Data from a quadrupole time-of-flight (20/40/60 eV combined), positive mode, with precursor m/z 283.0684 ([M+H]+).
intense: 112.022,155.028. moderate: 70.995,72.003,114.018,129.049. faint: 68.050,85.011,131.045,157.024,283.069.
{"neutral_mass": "282.0609", "precursor_ion": "C11H15N4OS2+", "fragments": "155.028 C6H7N2OS+; 129.049 C5H9N2S+; 112.022 C5H6NS+", "formula": "C11H14N4OS2", "rdbe": "7", "groups": "urea; thiazole", "smiles": "Cc1csc(CNC(=O)NCc2nc(C)cs2)n1"}
